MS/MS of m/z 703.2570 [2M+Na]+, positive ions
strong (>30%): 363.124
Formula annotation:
C18H17FN4O2
Instrument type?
Bruker timsTOF Pro 2
CE:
20/40/60 eV combined
Collision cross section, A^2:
252.0
